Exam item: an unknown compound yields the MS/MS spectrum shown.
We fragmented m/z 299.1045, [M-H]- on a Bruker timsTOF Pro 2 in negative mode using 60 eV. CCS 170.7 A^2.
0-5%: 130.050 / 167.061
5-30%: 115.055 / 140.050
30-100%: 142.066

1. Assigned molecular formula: C16H16N2O4
2. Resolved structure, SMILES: O=C(O)C1COCCN1C(=O)c1ccc(-c2ccccc2)[nH]1
